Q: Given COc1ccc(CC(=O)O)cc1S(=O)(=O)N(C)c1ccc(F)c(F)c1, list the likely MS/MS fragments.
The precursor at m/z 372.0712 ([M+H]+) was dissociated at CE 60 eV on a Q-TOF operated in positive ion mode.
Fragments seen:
77.0394|45
79.0551|34
89.0394|35
91.0552|32
105.0344|21
114.0284|51 C6H4F2+
115.0359|22 C6H5F2+
142.0474|1000 C7H6F2N+
143.0548|438
